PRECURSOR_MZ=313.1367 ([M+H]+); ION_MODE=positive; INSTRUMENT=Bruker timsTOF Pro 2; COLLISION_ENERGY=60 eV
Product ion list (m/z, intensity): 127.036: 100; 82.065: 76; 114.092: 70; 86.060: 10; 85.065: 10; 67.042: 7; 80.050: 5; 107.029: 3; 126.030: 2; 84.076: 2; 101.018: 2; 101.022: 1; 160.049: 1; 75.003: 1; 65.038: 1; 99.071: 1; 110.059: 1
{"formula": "C15H18F2N2O3", "groups": "amide; methoxy; benzene ring; pyrrolidine; aryl fluoride", "smiles": "COCC1(C(N)=O)CCCN1C(=O)Cc1ccc(F)cc1F"}
